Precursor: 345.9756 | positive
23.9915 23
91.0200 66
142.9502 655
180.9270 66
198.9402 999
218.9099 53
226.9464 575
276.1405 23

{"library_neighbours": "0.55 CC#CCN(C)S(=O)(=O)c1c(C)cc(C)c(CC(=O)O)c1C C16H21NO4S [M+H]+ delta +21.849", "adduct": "[M+H]+", "formula": "C12H12BrNO4S", "fragments": "218.9099 C6H4BrO2S+; 180.9270 C7H2BrO+", "smiles": "O=C(O)c1ccc(S(=O)(=O)N2CC=CCC2)cc1Br", "instrument": "Bruker timsTOF Pro 2", "collision_energy": "40 eV", "ccs": "166.6"}
